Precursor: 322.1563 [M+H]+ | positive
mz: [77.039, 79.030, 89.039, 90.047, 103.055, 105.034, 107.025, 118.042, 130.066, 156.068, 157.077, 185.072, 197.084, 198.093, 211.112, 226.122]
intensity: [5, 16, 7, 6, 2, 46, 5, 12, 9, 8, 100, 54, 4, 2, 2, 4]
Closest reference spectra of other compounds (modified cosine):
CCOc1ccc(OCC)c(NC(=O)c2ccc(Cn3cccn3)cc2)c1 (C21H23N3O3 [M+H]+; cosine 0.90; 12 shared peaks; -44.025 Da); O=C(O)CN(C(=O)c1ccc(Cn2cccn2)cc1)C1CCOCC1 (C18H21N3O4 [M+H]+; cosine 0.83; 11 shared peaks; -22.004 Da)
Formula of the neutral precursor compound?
C19H19N3O2
Indicative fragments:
105.034 = benzoyl; 77.039 = phenyl
SMILES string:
CCOc1ccccc1NC(=O)c1ccc(Cn2cccn2)cc1
MS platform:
Bruker timsTOF Pro 2
Collision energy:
40 eV
Collision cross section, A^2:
180.9
